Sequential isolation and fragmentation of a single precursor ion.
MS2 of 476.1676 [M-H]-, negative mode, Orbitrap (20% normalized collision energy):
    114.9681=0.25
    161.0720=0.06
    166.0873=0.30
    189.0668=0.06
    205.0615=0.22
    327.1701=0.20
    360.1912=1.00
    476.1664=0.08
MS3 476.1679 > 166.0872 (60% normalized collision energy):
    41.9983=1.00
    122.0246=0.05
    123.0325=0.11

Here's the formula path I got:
C23H30N3O4S2- -(C14H18N2O2S2)-> C9H12NO2-
- Empirical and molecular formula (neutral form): C23H31N3O4S2
- Identify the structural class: Amino acids, peptides, and analogues
- In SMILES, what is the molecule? CNC(=O)C(Cc1ccccc1)NC(=O)C(CC(C)C)C(CSc1cccs1)C(=O)NO
- Any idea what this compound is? batimastat
